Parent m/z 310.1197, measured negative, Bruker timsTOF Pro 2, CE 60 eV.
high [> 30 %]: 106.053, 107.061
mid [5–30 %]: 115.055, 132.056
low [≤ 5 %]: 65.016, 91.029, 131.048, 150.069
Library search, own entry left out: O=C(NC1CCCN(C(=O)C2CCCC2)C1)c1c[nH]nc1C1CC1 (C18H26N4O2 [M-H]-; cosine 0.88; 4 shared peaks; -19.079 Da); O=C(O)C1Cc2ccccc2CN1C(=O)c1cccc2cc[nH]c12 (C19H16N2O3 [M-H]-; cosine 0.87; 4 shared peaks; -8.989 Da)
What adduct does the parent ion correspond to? [M-H]-
Formulas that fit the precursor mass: C17H17N3O3 (0.0 ppm), C8H19FN7O3P (-0.4 ppm), C10H22FN5OS2 (+6.4 ppm), C13H23ClFNO4 (-9.6 ppm); 37 CHNOPSFCl formulas within 10 ppm
Assigned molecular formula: C17H17N3O3
Structure, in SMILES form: O=C(NC1CC(C(=O)O)c2ccccc21)c1c[nH]c(C2CC2)n1
